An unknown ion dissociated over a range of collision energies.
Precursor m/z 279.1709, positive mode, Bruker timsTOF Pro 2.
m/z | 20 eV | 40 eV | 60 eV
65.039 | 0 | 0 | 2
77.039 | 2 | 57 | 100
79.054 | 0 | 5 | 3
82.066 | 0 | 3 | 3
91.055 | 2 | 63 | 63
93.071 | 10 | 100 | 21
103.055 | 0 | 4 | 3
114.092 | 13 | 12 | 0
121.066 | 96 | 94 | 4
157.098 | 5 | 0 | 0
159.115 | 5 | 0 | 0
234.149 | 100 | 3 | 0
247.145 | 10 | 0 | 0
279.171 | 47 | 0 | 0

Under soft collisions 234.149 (C14H20NO2+) leads; under hard collisions 77.039 (C6H5+) leads.
Question: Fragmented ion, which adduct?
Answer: [M+H]+
Question: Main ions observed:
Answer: 247.145 C14H19N2O2+; 234.149 C14H20NO2+; 121.066 C8H9O+; 114.092 C6H12NO+; 93.071 C7H9+; 91.055 C7H7+; 77.039 C6H5+
Question: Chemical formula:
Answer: C15H22N2O3
Question: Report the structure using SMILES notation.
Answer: c1(CO)ccc(CN2CCCC2(COC)C(N)=O)cc1
